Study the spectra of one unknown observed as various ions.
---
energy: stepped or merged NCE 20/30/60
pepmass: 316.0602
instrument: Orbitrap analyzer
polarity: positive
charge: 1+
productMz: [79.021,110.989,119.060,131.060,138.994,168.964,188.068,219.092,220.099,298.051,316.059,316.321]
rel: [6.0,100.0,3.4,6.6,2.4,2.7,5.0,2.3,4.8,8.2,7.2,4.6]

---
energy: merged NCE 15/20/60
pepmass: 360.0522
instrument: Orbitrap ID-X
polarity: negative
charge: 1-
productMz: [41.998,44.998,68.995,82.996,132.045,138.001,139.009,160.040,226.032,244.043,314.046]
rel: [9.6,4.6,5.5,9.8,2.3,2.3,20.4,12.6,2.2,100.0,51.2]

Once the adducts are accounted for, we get 315.0529 from 316.0602 as [M+H]+; 315.0540 from 360.0522 as [M+HCOO]-.
1. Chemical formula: C14H12F3NO2S
2. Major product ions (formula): from the [M+HCOO]- precursor, 314.046 C14H11F3NO2S-; 160.040 C9H6NO2-; 68.995 CF3-; 41.998 CNO-
3. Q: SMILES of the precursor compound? O=C(NCC(O)(c1ccccc1)C(F)(F)F)c1ccsc1
